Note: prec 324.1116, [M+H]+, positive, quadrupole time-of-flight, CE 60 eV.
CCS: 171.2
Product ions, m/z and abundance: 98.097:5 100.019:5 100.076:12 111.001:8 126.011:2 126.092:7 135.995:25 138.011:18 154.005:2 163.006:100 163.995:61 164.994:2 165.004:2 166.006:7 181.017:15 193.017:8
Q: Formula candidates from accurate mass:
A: C10H21ClF3N3OS (-0.8 ppm), C15H18ClN3O3 (+2.0 ppm), C13H17N5O3S (-2.7 ppm), C18H14FN3O2 (-8.3 ppm); 56 CHNOPSFCl formulas within 10 ppm
Q: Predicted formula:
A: C15H18ClN3O3
Q: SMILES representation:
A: O=c1c2cc(Cl)ccc2ncn1CC(O)CN1CCOCC1
